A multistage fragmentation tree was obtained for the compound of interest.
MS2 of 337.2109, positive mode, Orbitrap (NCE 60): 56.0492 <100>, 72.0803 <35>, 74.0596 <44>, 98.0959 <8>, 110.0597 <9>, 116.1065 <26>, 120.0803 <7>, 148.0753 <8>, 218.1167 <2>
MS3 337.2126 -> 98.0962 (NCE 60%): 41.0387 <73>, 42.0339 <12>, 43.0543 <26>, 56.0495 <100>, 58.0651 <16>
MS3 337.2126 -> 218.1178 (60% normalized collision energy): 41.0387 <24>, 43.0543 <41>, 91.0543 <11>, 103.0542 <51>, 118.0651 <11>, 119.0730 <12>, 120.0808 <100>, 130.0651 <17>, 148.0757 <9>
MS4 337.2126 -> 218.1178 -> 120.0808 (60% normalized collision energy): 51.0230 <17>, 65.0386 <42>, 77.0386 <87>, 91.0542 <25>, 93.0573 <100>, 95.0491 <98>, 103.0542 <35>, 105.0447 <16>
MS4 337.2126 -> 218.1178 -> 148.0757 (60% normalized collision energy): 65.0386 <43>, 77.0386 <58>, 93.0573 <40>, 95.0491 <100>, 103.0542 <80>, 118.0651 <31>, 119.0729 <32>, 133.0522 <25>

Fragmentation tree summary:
C18H29N2O4+ -(C12H17NO4)-> C6H12N+
C18H29N2O4+ -(C5H13NO2)-> C13H16NO2+ -(C5H6O2)-> C8H10N+
C18H29N2O4+ -(C5H13NO2)-> C13H16NO2+ -(C4H6O)-> C9H10NO+
Question: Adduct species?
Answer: [M+H]+
Question: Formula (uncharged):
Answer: C18H28N2O4
Question: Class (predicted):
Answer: Organic oxygen compounds > Organooxygen compounds > Carbonyl compounds
Question: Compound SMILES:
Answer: CCCC(=O)Nc1ccc(OCC(O)CNC(C)C)c(C(C)=O)c1
Question: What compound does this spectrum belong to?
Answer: acebutolol
